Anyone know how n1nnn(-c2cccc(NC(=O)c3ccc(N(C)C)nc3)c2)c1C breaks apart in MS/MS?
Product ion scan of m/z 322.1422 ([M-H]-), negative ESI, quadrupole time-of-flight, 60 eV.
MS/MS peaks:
strong (>30%): 145.0645 158.0362 172.0516 262.0735
medium (5-30%): 104.0384 115.0295 129.0452
